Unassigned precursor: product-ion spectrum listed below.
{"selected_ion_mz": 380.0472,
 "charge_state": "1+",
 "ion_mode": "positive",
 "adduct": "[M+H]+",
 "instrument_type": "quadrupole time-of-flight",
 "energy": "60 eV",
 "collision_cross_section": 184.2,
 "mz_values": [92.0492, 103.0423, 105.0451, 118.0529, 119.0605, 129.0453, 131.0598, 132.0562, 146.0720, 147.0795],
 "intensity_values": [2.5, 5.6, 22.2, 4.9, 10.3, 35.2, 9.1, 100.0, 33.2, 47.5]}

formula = C16H14ClN3O4S
smiles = C(=O)(O)c1cc(C)c(Cl)c(S(=O)(=O)Nc2cc(C#N)ccc2NC)c1
